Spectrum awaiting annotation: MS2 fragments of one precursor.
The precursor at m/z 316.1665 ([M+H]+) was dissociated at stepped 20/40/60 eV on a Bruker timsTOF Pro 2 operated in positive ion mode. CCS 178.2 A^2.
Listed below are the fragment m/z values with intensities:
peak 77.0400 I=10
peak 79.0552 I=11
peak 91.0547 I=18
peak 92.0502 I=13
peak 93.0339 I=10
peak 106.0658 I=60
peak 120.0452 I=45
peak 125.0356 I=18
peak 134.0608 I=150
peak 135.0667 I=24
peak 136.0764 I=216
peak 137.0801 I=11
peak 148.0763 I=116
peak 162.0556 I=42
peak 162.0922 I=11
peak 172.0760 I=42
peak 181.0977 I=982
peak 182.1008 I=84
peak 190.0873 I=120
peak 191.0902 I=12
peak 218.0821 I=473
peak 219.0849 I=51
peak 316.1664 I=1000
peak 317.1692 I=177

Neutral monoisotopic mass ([M+H]+): 316.1665 - 1.0073 = 315.1592 Da
Even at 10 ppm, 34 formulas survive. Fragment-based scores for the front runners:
C17H21N3O3 +3.0 ppm, 87%
C12H22ClN7O +5.7 ppm, 86%
C11H22N7O2P +6.2 ppm, 87%
Rather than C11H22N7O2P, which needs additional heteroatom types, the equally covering C17H21N3O3 is selected (+3.0 ppm, RDBE 9).
Proposed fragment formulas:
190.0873 C11H12NO2+, loss of C6H10N2O
181.0977 C9H13N2O2+, loss of C8H9NO
148.0763 C9H10NO+, loss of C8H12N2O2
136.0764 C8H10NO+, loss of C9H12N2O2
134.0608 C8H8NO+, loss of C9H14N2O2
Interpreted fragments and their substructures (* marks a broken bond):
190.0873 *CCC(=O)N1CCOc2ccccc21
181.0977 *C(=O)CCc1nc(C(C)(C)C)no1
136.0764 *N1CCOc2ccccc21
134.0608 *N1CCOc2ccccc21
The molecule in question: 3-(3-tert-butyl-1,2,4-oxadiazol-5-yl)-1-(3,4-dihydro-2H-1,4-benzoxazin-4-yl)propan-1-one (C17H21N3O3), SMILES CC(C)(C)c1noc(CCC(=O)N2CCOc3ccccc32)n1.
